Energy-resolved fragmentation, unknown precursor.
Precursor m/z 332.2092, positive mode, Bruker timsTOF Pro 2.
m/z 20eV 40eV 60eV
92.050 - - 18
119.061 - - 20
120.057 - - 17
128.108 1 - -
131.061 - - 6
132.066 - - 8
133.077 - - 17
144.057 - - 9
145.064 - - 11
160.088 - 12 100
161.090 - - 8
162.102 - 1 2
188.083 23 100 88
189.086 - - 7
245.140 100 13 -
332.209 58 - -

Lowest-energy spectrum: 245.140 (C13H17N4O+) on top. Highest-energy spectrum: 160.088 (C9H10N3+) on top.
Question: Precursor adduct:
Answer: [M+H]+
Question: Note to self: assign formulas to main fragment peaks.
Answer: 245.140 C13H17N4O+; 188.083 C10H10N3O+; 160.088 C9H10N3+; 92.050 C6H6N+
Question: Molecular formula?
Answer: C17H25N5O2
Question: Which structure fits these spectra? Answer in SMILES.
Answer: Cc1nc2c(cc1C(=O)NCC(C)N1CCOCC1)c(C)nn2C
